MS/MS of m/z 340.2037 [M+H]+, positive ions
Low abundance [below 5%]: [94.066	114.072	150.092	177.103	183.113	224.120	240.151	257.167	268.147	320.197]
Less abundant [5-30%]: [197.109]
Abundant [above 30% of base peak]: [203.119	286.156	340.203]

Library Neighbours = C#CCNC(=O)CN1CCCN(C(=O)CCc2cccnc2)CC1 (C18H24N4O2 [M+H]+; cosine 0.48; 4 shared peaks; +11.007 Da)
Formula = C17H26FN3O3
Smiles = Cc1cc(CN2CC(F)CC2CNC(=O)C(C)OCC2CC2)on1
Instrument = Bruker timsTOF Pro 2
Collision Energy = 20 eV
Ccs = 183.3
